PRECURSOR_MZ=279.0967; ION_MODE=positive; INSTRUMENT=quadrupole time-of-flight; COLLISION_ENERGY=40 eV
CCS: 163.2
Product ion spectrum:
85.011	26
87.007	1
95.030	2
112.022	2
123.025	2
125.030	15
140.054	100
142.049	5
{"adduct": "[M+H]+", "formula": "C14H15FN2OS", "groups": "amide; benzene ring; thiazole; aryl fluoride", "smiles": "CCc1nc(C(C)NC(=O)c2cccc(F)c2)cs1", "name": "N-[1-(2-ethyl-1,3-thiazol-4-yl)ethyl]-3-fluorobenzamide"}
